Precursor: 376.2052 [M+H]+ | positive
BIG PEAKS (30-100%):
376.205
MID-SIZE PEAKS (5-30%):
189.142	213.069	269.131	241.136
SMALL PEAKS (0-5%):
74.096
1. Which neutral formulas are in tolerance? C20H29N3O2S (-0.3 ppm), C18H31FNO4P (+1.2 ppm), C15H32F2NO5P (-1.8 ppm), C28H25N (-2.1 ppm), C22H30ClNO2 (+3.8 ppm); 32 CHNOPSFCl formulas within 5 ppm
2. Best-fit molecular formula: C20H29N3O2S
3. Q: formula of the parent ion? C20H30N3O2S+
4. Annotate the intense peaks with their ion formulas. 269.131 C13H21N2O2S+, 213.069 C9H13N2O2S+, 189.142 C9H21N2S+
5. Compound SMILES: CCCCN=C1SC(CC(=O)Nc2cccc(C)c2)C(=O)N1CCCC
6. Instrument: Orbitrap ID-X
7. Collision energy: NCE 20%
